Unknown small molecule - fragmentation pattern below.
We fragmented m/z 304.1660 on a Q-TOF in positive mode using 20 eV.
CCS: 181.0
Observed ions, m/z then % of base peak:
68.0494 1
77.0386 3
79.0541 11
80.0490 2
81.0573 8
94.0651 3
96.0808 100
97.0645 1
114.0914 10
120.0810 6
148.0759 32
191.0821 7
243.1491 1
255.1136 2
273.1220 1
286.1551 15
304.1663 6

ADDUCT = [M+H]+
FORMULA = C16H21N3O3
SMILES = C1CC1C1(O)CN(C(=O)NCc2ccc(C(=O)NC)cc2)C1
